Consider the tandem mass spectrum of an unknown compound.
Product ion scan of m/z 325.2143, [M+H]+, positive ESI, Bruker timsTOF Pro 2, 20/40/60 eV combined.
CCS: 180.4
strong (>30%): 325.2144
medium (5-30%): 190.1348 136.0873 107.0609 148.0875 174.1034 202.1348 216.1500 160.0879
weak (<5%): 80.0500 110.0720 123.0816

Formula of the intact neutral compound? C18H24N6. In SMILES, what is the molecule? Cc1cnc(C)c(N2CC(c3nc(C4CC4)n[nH]3)C(C3CC3)C2)n1.
